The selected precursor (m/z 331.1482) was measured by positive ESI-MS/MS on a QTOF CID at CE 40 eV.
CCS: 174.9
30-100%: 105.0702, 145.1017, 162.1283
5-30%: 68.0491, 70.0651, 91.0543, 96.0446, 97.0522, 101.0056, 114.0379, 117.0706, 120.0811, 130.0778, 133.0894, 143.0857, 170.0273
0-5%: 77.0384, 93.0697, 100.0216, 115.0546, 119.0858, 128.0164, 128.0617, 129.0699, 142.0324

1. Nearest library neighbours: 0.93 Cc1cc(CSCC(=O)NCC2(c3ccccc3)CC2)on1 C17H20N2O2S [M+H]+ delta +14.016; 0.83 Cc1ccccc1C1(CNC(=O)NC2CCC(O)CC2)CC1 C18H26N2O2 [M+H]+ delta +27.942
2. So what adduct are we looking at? [M+H]+
3. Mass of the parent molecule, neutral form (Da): 330.1402
4. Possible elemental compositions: C18H22N2O2S (+2.2 ppm), C17H24ClFO3 (+3.4 ppm), C13H22F4N2OS (+6.1 ppm), C15H23F5S (-9.5 ppm); 59 CHNOPSFCl formulas within 10 ppm
5. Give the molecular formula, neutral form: C18H22N2O2S
6. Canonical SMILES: Cc1ccc(C(NC(=O)CSCc2cc(C)no2)C2CC2)cc1
